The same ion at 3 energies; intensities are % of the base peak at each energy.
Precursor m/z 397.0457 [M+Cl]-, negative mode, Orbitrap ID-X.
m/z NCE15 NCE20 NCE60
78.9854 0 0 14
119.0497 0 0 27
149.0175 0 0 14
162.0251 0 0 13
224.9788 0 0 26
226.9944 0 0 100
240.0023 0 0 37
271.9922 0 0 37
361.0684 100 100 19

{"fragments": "361.0684 C17H17N2O3S2-; 162.0251 C8H6N2S-; 149.0175 C7H5N2S-; 119.0497 C8H7O-; 78.9854 CH3O2S-", "formula": "C17H18N2O3S2", "smiles": "COc1ccc(CCNc2nc3c(S(C)(=O)=O)cccc3s2)cc1", "name": "4-methanesulfonyl-N-[2-(4-methoxyphenyl)ethyl]-1,3-benzothiazol-2-amine"}
